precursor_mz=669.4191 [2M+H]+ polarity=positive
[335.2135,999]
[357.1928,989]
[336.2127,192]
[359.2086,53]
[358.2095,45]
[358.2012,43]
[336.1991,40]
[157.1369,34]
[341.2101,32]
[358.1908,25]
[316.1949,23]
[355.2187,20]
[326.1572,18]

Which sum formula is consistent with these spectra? C19H27FN2O2
Rings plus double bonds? 7
Connectivity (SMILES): CC(=O)NCC1CCN(C(=O)C(C)CCc2ccccc2F)CC1
Which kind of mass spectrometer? Bruker timsTOF Pro 2
Which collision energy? 20 eV
Collision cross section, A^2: 254.3
